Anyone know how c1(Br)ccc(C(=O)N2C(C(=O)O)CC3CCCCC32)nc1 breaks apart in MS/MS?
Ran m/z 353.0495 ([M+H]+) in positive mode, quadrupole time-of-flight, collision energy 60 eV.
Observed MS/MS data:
155.9451[100],183.9399[5],79.0553[5],76.0200[4],77.0400[4],81.0713[2],91.0561[2]
